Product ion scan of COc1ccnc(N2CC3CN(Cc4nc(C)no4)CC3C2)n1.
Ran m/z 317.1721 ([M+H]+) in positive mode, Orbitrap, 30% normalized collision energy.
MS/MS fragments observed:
**big peaks (above 30% of base peak)** 58.0651 [C3H8N+]
**mid-size peaks (5-30%)** 233.1398 [C12H17N4O+] / 152.0818 [C7H10N3O+] / 317.1724 [C15H21N6O2+]
**small peaks (below 5%)** 138.0662 [C6H8N3O+]
